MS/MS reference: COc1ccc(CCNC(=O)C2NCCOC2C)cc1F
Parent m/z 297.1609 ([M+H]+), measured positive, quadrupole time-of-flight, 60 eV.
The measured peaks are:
72.0814 = 7 "C4H10N+"
77.0393 = 5
80.0506 = 11
82.0663 = 36 "C5H8N+"
100.0770 = 100 "C5H10NO+"
101.0396 = 6
103.0553 = 12
109.0458 = 17 "C7H6F+"
110.0532 = 5 "C7H7F+"
121.0451 = 4 "C8H6F+"
138.0484 = 23 "C8H7FO+"
153.0721 = 11 "C9H10FO+"
CCS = 161.2
